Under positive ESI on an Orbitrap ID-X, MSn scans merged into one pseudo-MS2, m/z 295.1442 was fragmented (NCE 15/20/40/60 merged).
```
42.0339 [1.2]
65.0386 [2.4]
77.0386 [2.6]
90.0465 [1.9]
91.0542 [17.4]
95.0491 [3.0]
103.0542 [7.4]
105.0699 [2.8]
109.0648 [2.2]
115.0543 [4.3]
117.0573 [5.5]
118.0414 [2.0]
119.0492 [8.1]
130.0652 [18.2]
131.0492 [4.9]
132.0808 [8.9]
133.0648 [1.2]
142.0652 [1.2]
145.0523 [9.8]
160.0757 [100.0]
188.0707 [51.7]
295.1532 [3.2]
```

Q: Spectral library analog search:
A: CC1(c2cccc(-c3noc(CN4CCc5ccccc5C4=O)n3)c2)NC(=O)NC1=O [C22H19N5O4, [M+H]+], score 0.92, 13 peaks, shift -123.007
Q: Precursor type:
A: [M+H]+
Q: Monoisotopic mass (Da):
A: 294.1368
Q: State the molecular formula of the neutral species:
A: C18H18N2O2
Q: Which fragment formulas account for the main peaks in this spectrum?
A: 188.0707 C11H10NO2+, 160.0757 C10H10NO+, 145.0523 C9H7NO+, 132.0808 C9H10N+, 130.0652 C9H8N+, 119.0492 C8H7O+, 103.0542 C8H7+, 91.0542 C7H7+
Q: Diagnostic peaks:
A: 91.0542 = benzyl/tropylium
Q: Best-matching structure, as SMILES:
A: O=C(CN1CCc2ccccc2C1=O)NCc1ccccc1
